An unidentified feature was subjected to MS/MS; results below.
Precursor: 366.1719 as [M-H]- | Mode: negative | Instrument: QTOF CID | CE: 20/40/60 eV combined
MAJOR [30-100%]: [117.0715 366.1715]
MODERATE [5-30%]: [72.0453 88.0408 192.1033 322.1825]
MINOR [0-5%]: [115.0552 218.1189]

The [M-H]- assignment implies a neutral mass of 366.1719 + 1.0073 = 367.1792 Da.
Entry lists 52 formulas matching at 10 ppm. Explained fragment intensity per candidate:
C15H25N7O2S +0.4 ppm, 100%
C19H26FNO5 -0.9 ppm, 100%
C22H25NO4 +2.2 ppm, 100%
C17H26ClN5O2 +4.6 ppm, 100%
C16H26N5O3P +5.0 ppm, 100%
Result: C22H25NO4 (+2.2 ppm, RDBE 11). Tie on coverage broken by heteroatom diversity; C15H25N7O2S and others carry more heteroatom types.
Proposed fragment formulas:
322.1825 C21H24NO2-, loss of carbon dioxide (CO2)
192.1033 C11H14NO2-, loss of C11H10O2
117.0715 C9H9-, loss of C13H15NO4
88.0408 C3H6NO2-, loss of C19H18O2
72.0453 C3H6NO-, loss of C19H18O3
Compound: (3S,4R)-1-{2-[(2-methylphenyl)methoxy]propanoyl}-4-phenylpyrrolidine-3-carboxylic acid. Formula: C22H25NO4. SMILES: Cc1ccccc1COC(C)C(=O)N1CC(C(=O)O)C(c2ccccc2)C1.
